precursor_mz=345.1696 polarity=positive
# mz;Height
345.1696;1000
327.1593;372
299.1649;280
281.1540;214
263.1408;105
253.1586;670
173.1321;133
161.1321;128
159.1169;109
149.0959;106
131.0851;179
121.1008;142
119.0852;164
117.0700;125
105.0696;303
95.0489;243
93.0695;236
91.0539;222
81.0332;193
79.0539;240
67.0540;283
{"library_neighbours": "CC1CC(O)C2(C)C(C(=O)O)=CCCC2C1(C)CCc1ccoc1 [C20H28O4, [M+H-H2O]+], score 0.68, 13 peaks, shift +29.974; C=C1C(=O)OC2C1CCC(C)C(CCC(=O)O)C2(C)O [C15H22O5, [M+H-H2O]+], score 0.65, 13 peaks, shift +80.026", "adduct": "[M+H-H2O]+", "neutral_mass": "362.1729", "candidate_formulas": "C20H26O6 (-0.1 ppm), C12H28ClFN4O5 (-0.9 ppm), C13H23F5N4O2 (-3.4 ppm); 34 CHNOPSFCl formulas within 5 ppm", "formula": "C20H26O6", "precursor_ion": "C20H25O5+", "class": "Prenol lipids / Terpene lactones", "smiles": "c1cc(C2CC3(C(=O)O2)C(C)CC(O)C24COC(O)C2CCCC34)co1", "name": "Teukotschyn", "main_family": "Lamiaceae", "instrument": "Orbitrap ID-X, MSn scans merged into one pseudo-MS2", "collision_energy": "stepped or merged NCE 20/30/40/60"}
